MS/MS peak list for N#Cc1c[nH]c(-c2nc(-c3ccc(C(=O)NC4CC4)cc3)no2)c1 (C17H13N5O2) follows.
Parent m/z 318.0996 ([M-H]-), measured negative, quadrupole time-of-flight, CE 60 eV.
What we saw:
x:116.027, rel:1.000, assignment:C6H2N3-
x:89.015, rel:0.163, assignment:C5HN2-
x:117.045, rel:0.079, assignment:C7H5N2-
x:132.020, rel:0.050, assignment:C6H2N3O-
x:77.015, rel:0.046
x:234.055, rel:0.026
x:65.015, rel:0.021
